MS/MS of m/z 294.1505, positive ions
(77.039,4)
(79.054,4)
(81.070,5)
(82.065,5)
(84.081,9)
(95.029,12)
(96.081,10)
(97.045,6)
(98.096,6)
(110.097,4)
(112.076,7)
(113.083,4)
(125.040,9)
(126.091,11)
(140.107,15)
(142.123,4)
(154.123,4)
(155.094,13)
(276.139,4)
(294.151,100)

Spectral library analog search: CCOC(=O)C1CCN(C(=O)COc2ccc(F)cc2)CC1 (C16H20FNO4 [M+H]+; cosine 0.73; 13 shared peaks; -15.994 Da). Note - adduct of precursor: [M+H]+. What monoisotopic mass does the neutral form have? 293.1427. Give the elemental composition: C16H20FNO3. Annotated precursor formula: C16H21FNO3+. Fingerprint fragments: 84.081 = tetrahydropyridinium (piperidine type). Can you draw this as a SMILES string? C1OCCC12CCCN(C(=O)COc1ccc(F)cc1)C2. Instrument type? Bruker timsTOF Pro 2. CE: 20/40/60 eV combined. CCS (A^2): 170.5.
